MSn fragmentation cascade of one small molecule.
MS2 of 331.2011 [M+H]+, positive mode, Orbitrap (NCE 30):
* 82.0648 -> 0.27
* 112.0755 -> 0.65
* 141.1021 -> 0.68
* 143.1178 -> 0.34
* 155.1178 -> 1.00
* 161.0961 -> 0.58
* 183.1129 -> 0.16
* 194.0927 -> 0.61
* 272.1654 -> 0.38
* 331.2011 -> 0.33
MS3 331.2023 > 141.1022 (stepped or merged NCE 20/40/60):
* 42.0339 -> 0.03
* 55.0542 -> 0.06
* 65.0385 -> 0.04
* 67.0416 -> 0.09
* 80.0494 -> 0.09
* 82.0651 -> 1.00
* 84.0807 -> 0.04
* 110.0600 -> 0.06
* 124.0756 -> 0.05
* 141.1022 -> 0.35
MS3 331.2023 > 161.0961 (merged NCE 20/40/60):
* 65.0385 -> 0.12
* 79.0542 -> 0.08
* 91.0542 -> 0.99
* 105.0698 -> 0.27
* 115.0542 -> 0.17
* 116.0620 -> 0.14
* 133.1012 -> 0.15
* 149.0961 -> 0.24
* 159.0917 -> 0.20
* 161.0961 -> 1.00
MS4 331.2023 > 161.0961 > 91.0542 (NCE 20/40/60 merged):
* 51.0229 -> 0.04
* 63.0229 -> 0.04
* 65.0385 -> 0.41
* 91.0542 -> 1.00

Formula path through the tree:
C19H27N2O3+ -(C12H14O2)-> C7H13N2O+
C19H27N2O3+ -(C8H14N2O2)-> C11H13O+ -(C4H6O)-> C7H7+
Elemental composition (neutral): C19H26N2O3. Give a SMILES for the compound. CNC(=O)C1CCN(C(=O)COc2ccc3c(c2)CCCC3)CC1.
